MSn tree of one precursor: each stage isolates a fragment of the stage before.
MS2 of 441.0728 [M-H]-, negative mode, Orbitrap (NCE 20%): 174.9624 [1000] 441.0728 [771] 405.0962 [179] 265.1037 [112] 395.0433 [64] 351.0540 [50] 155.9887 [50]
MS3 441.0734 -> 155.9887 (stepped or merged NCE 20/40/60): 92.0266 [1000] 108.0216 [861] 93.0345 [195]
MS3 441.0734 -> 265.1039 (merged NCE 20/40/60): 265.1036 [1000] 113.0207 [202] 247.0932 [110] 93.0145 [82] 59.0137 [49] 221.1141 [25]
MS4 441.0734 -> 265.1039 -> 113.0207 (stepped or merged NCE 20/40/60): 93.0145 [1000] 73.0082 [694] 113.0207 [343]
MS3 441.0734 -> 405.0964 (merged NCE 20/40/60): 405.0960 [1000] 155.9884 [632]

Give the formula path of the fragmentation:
C21H20ClF2O4S- -(ClH)-> C21H19F2O4S-
{"formula": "C21H21ClF2O4S", "class": "Fatty Acyls / Fatty acids and conjugates", "smiles": "O=C(O)CCC1CCC(c2cc(F)ccc2F)(S(=O)(=O)c2ccc(Cl)cc2)CC1"}
